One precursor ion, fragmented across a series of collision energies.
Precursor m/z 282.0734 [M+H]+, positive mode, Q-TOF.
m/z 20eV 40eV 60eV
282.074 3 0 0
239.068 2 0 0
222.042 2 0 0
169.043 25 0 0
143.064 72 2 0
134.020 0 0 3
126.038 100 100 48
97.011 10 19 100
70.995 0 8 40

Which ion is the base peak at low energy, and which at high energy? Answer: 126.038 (C6H8NS+) and 97.011 (C5H5S+), respectively.
Fragment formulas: 169.043 C7H9N2OS+; 143.064 C6H11N2S+; 126.038 C6H8NS+; 97.011 C5H5S+. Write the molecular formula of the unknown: C12H15N3OS2. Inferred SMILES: CCc1nc(CNC(=O)NCc2ccsc2)cs1. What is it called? 3-[(2-ethyl-1,3-thiazol-4-yl)methyl]-1-[(thiophen-3-yl)methyl]urea.
